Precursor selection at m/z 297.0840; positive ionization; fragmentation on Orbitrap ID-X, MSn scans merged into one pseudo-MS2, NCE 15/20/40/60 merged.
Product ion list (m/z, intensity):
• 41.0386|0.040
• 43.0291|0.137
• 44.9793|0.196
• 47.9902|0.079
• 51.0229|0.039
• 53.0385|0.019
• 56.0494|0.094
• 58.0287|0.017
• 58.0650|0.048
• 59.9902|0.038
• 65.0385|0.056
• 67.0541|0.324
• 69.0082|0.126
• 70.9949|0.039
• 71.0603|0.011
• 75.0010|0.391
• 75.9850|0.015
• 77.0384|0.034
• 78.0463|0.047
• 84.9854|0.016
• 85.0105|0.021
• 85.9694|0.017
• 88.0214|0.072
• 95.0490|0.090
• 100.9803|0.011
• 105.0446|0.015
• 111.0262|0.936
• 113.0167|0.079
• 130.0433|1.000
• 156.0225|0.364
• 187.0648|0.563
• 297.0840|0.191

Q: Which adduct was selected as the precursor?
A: [M+H]+
Q: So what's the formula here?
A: C12H16N4OS2
Q: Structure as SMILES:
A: CN(C(=O)Nc1nnc(CC)s1)C(C)c1cccs1
Q: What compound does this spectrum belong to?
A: 3-(5-ethyl-1,3,4-thiadiazol-2-yl)-1-methyl-1-[1-(thiophen-2-yl)ethyl]urea
